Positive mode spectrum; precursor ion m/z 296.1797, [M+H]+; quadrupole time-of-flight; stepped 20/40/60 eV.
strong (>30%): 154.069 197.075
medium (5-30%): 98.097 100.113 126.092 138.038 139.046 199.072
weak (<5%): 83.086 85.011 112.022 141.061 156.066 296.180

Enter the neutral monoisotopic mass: 295.1718. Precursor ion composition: C15H26N3OS+. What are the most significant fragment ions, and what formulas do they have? 197.075 C9H13N2OS+, 154.069 C8H12NS+, 139.046 C7H9NS+, 138.038 C7H8NS+, 126.092 C7H12NO+, 100.113 C6H14N+, 98.097 C6H12N+, 83.086 C6H11+. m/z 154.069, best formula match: C8H12NS+. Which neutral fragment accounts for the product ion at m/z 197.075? C6H13N. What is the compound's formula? C15H25N3OS. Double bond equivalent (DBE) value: 5. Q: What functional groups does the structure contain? urea, piperidine, thiazole. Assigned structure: CC(C)c1nc(CCNC(=O)N2CCCCC2C)cs1.
